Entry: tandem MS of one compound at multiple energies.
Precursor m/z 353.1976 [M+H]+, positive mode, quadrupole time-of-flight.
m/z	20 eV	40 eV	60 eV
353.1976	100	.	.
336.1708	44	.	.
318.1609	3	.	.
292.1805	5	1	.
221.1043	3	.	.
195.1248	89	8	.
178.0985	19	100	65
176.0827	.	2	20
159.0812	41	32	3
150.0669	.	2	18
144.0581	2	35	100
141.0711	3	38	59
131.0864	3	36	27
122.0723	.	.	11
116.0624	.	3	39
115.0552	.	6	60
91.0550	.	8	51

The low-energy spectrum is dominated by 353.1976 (C20H25N4O2+), the high-energy spectrum by 144.0581 (C8H6N3+).
fragments: 336.1708 C20H22N3O2+; 195.1248 C9H15N4O+; 178.0985 C9H12N3O+; 176.0827 C9H10N3O+; 159.0812 C11H11O+; 150.0669 C7H8N3O+; 144.0581 C8H6N3+; 141.0711 C11H9+
formula: C20H24N4O2
smiles: CC1C(C(=O)N2CCC(c3nc(C(N)=O)c[nH]3)CC2)C1c1ccccc1
